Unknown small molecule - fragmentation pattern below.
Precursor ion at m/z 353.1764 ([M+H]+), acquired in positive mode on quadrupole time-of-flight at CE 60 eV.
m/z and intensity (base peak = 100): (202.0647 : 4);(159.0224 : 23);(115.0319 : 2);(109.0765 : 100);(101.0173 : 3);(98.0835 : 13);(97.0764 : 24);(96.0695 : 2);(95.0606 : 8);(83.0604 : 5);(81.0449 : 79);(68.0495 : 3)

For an [M+H]+ ion, the uncharged species has mass 353.1764 - 1.0073 = 352.1691 Da.
Formula: C15H24N6O2S, +2.8 ppm, RDBE 7 (one of 55 candidates at 10 ppm).
The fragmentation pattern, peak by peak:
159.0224 C5H7N2O2S+, loss of C10H18N4
109.0765 C6H9N2+, loss of C9H16N4O2S
98.0835 C5H10N2+, loss of C10H15N4O2S
97.0764 C5H9N2+, loss of C10H16N4O2S
81.0449 C4H5N2+, loss of C11H20N4O2S
Fragment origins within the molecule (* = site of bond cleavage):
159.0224 *S(=O)(=O)c1cn(C)c(C)n1
109.0765 *Cc1nccn1CC
98.0835 *CN1CCN(*)CC1
Record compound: 1-[(1,2-dimethyl-1H-imidazol-4-yl)sulfonyl]-4-[(1-ethyl-1H-imidazol-2-yl)methyl]piperazine [C15H24N6O2S] CCn1ccnc1CN1CCN(S(=O)(=O)c2cn(C)c(C)n2)CC1
